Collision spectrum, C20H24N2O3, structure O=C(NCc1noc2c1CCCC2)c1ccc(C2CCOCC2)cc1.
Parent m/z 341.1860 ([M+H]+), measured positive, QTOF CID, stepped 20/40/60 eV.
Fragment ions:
91.0550 8
105.0344 3
105.0707 6
115.0551 4
116.0621 2
117.0705 4
128.0629 5
133.0655 2
189.0919 100
323.1753 3
341.1864 13
CCS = 193.5
